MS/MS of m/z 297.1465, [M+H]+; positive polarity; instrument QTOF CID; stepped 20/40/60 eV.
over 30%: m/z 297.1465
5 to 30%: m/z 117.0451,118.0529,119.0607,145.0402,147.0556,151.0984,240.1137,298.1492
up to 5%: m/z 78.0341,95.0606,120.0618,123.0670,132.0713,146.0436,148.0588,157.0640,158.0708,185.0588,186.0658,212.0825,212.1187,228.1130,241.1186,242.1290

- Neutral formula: C15H16N6O
- Candidate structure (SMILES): O=C(c1ccc2nccn2c1)N1CCCCC1c1nc[nH]n1
